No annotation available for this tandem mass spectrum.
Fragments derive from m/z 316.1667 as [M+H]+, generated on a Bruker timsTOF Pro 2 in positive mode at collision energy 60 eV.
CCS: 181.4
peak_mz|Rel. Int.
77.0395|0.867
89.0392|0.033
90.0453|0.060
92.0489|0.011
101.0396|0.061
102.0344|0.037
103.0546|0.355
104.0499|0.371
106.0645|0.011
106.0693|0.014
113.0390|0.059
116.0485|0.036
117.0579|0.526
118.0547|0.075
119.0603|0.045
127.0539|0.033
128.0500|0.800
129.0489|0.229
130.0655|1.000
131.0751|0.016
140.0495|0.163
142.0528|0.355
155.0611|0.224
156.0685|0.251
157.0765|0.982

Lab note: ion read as [M+H]+, so M = 316.1667 - 1.0073 = 315.1594 Da.
Within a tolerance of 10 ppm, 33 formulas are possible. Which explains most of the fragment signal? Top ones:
C17H21N3O3 +3.6 ppm, 93%
C8H26N7O2PS -3.8 ppm, 67%
C15H18FN7 -4.3 ppm, 93%
Explained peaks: C17H21N3O3 ties C15H18FN7. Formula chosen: C17H21N3O3 (+3.6 ppm, RDBE 9).
How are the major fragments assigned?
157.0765 C10H9N2+, loss of C7H13NO3
156.0685 C10H8N2+, loss of C7H14NO3
155.0611 C10H7N2+, loss of C7H15NO3
142.0528 C9H6N2+, loss of C8H16NO3
140.0495 C10H6N+, loss of C7H16N2O3
128.0500 C9H6N+, loss of C8H16N2O3
117.0579 C8H7N+, loss of C9H15N2O3
104.0499 C7H6N+, loss of C10H16N2O3
77.0395 C6H5+, loss of C11H17N3O3; phenyl
Substructure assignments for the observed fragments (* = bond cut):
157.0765 *Cc1cnn(-c2ccccc2)c1
156.0685 *Cc1cnn(-c2ccccc2)c1
155.0611 *Cc1cnn(-c2ccccc2)c1
142.0528 *c1cnn(-c2ccccc2)c1
Our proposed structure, COC(=O)CC1CN(Cc2cnn(-c3ccccc3)c2)CCO1, matches the formula C17H21N3O3.
